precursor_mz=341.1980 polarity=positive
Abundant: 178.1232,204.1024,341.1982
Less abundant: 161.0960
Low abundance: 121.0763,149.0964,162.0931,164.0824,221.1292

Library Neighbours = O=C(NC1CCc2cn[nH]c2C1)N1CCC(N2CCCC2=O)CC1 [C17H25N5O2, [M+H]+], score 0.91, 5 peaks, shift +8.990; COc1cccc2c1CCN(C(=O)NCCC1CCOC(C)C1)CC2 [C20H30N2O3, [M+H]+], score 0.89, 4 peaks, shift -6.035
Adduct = [M+H]+
Formula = C19H24N4O2
Fragments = 204.1024 C12H14NO2+, 178.1232 C11H16NO+, 162.0931 C10H12NO+, 161.0960 C11H13O+
Smiles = COc1cccc2c1CCN(C(=O)NC1CCc3[nH]ncc3C1)CC2
Instrument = Bruker timsTOF Pro 2
Collision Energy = 20 eV
Ccs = 175.9
